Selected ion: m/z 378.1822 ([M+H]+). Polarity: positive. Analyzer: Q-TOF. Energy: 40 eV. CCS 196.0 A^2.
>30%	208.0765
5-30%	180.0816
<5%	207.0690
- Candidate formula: C22H23N3O3
- Which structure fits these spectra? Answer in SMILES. O=C(CCCNC(=O)C1CC1)NC(c1cccnc1)c1cc2ccccc2o1
